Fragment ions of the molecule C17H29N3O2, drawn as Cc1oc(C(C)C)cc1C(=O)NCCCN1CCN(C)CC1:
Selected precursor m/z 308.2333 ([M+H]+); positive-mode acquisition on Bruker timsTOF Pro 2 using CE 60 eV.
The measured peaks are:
mass/charge: 151.0762,81.0701,109.0651,79.0546,105.0702,109.0287
Relative intensity: 100,11,8,6,4,3
ann: C9H11O2+,C6H9+,C7H9O+,C6H7+,C8H9+,C6H5O2+
CCS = 180.6
